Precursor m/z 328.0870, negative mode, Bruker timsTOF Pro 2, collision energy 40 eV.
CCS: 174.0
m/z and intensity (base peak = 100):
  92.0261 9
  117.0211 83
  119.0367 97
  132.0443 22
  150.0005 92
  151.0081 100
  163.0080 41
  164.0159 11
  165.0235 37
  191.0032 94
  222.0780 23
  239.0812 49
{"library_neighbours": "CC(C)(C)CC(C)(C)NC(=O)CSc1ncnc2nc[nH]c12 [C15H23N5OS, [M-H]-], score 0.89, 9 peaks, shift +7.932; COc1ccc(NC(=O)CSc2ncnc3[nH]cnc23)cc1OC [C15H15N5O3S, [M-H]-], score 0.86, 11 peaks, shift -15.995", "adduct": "[M-H]-", "candidate_formulas": "C15H15N5O2S (-1.1 ppm), C16H16N3O3P (+4.1 ppm), C13H14F3N5S (+6.3 ppm), C15H20FNO2S2 (+7.1 ppm); 58 CHNOPSFCl formulas within 10 ppm", "formula": "C15H15N5O2S", "smiles": "COc1ccc(C)cc1NC(=O)CSc1ncnc2[nH]cnc12"}
